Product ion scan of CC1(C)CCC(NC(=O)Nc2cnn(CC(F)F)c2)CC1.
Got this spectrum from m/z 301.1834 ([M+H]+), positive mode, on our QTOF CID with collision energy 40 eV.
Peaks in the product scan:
strong (>30%): 174.048 [C6H6F2N3O+]
medium (5-30%): 191.075 [C6H9F2N4O+] 154.042 [C6H5FN3O+] 148.069 [C5H8F2N3+] 146.053 [C5H6F2N3+] 121.058 111.036 101.052
weak (<5%): 97.064 [C6H9O+] 94.047 92.032 81.046
